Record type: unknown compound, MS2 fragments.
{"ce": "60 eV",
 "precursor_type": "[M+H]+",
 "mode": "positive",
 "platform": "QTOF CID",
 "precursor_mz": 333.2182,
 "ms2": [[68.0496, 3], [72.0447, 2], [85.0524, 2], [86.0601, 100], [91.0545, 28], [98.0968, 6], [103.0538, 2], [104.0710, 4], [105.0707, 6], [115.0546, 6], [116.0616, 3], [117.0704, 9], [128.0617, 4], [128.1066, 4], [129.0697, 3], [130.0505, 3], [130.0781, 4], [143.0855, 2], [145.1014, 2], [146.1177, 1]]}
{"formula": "C19H28N2O3", "smiles": "CC(O)CC1COCCN1C(=O)NCC1(Cc2ccccc2)CC1"}
